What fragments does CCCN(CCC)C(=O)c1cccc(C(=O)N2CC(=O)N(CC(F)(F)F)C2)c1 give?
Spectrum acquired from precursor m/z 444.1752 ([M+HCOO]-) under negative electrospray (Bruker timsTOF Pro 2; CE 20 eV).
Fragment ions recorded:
221.003 [36], 273.161 [999], 329.150 [386], 378.157 [112], 378.169 [32], 398.165 [103], 398.178 [53], 444.171 [44]
Ion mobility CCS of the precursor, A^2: 197.6
